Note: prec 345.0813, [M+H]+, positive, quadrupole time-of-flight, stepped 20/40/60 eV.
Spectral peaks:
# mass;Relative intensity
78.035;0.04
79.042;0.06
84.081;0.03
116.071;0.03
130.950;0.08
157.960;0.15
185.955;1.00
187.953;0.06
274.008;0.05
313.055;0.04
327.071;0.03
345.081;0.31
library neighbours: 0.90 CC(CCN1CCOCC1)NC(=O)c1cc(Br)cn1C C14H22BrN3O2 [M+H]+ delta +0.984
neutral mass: 344.0736
formula: C14H21BrN2O3
fragments: 185.955 C6H5BrNO+, 157.960 C5H5BrN+, 79.042 C5H5N+
smiles: COCC1CN(C(=O)c2cc(Br)cn2C)CC(C)(C)O1
